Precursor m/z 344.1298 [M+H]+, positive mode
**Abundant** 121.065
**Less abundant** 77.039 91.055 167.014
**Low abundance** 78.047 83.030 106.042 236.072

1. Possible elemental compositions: C19H18FNO4 (+1.6 ppm), C12H15F6N5 (-1.9 ppm), C14H27ClFNOS2 (+5.4 ppm), C8H19F5N5O2P (+8.4 ppm), C14H16F3N5O2 (-9.0 ppm); 66 CHNOPSFCl formulas within 10 ppm
2. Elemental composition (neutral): C19H18FNO4
3. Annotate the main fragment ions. 167.014 C8H4FO3+; 121.065 C8H9O+; 77.039 C6H5+
4. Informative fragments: 121.065 = methoxybenzyl; 77.039 = phenyl
5. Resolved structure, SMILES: COc1ccc(CN(C(=O)c2ccc(C(=O)O)cc2F)C2CC2)cc1
6. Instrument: Bruker timsTOF Pro 2
7. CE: stepped 20/40/60 eV
8. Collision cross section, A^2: 258.6
